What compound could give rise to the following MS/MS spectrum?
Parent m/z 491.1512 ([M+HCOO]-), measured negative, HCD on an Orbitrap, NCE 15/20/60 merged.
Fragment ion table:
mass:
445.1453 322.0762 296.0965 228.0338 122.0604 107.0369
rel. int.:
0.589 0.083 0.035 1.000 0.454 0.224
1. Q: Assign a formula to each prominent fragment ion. 445.1453 C23H21N6O2S-, 322.0762 C16H12N5OS-
2. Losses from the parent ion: CH2O2 (formic acid from the adduct) to 445.1453
3. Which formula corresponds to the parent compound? C23H22N6O2S
4. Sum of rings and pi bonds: 16
5. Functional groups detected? amide; methoxy; aniline nitrogen; benzene ring; pyridine; piperidine; thiazole
6. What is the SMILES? COc1cccc(NC(=O)C2CCN(c3nc4ccc(-c5cncnc5)nc4s3)CC2)c1
7. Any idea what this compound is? N-(3-METHOXYPHENYL)-1-[5-(PYRIMIDIN-5-YL)-[1,3]THIAZOLO[5,4-B]PYRIDIN-2-YL]PIPERIDINE-4-CARBOXAMIDE
